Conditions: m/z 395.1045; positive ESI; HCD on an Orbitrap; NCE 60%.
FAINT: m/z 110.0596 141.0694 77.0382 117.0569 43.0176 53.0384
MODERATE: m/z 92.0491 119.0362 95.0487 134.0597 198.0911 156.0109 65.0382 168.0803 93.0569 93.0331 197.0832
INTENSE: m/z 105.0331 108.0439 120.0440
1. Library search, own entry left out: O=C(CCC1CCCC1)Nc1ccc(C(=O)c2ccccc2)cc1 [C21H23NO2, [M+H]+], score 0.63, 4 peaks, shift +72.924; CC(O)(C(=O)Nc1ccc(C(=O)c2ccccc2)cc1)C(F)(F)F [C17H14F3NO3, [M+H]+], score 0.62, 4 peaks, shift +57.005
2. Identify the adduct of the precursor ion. [M+H]+
3. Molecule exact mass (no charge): 394.0987
4. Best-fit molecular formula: C21H18N2O4S
5. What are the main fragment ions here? 134.0597 C8H8NO+, 120.0440 C7H6NO+, 119.0362 C7H5NO+, 105.0331 C7H5O+, 92.0491 C6H6N+
6. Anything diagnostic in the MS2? 105.0331 = benzoyl, 77.0382 = phenyl
7. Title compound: N-[4-[(4-benzoylphenyl)sulfamoyl]phenyl]acetamide
8. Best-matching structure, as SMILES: CC(=O)Nc1ccc(S(=O)(=O)Nc2ccc(C(=O)c3ccccc3)cc2)cc1
